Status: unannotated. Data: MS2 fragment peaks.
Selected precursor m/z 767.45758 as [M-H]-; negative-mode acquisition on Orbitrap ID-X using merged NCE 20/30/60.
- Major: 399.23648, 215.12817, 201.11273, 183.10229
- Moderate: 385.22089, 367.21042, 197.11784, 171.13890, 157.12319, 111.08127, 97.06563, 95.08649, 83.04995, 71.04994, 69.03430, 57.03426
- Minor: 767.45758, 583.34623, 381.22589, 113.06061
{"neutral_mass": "768.4660", "precursor_ion": "C41H67O13-", "fragments": "399.23648 C21H35O7-; 215.12817 C11H19O4-; 201.11273 C10H17O4-; 183.10229 C10H15O3-; 57.03426 C3H5O-", "formula": "C41H68O13", "rdbe": "8", "class": "Organic acids and derivatives > Carboxylic acids and derivatives > Tetracarboxylic acids and derivatives", "groups": "carboxylic acid, ester, alcohol", "smiles": "CCC(O)CC1CCC(C(C)C(=O)OC(C)CC2CCC(C(C)C(=O)OC(C)CC3CCC(C(C)C(=O)OC(C)CC4CCC(C(C)C(=O)O)O4)O3)O2)O1"}
